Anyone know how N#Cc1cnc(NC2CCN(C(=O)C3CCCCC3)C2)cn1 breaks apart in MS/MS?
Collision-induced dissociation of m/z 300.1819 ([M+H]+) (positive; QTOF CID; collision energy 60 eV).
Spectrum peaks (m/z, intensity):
[68.050,5] [70.066,20] [77.016,2] [83.086,100] [91.031,6] [94.040,4] [104.025,6] [106.041,4] [118.041,5] [121.051,14] [133.052,4] [145.051,64] [158.060,3] [173.082,6]
